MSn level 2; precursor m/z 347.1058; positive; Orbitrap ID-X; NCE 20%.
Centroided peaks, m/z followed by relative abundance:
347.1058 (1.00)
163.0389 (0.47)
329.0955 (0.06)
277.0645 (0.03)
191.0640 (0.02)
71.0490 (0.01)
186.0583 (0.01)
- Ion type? [M+H]+
- Formula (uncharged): C17H18N2O4S
- Structure, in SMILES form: O=C(O)Cc1cccc(C(=O)Nc2ncc(CC3CCCO3)s2)c1
